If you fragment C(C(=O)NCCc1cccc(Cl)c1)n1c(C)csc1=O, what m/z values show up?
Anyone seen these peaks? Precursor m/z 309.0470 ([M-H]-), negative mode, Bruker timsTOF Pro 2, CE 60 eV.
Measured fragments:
70.9961|558  94.0302|1000  94.0333|218  114.0024|217(C4H4NOS-)  114.0097|88
Ion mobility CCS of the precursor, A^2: 167.9
